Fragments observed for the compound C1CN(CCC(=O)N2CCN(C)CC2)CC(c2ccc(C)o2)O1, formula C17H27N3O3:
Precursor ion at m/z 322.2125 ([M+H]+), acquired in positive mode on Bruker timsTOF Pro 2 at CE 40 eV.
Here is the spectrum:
# Ion m/z,Intensity
86.0604,6
95.0496,100
98.0604,9
101.1077,8
109.0653,44
110.0967,3
112.0763,6
118.0654,4
120.0811,8
122.0603,4
127.0873,10
136.0759,9
137.0838,4
138.0915,20
144.0814,4
155.1186,36
162.0918,15
167.0943,4
180.1020,84
182.1178,5
Ion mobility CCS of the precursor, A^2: 185.4
